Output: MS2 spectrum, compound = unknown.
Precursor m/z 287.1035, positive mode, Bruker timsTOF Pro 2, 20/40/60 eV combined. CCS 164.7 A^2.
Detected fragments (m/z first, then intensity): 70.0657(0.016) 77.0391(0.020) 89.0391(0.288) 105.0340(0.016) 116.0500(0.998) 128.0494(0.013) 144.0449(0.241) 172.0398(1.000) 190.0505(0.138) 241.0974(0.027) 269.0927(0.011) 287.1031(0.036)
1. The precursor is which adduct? [M+H]+
2. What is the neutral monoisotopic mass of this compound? 286.0954
3. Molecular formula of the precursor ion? C15H15N2O4+
4. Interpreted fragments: 172.0398 C10H6NO2+; 144.0449 C9H6NO+; 116.0500 C8H6N+
5. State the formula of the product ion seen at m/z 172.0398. C10H6NO2+
6. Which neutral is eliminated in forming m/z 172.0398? C5H9NO2
7. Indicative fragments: 77.0391 = phenyl
8. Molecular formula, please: C15H14N2O4
9. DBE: 10
10. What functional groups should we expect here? carboxylic acid; amide; benzene ring
11. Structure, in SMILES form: c1cccc(-c2nc(C(=O)N(CC(=O)O)C3CC3)co2)c1
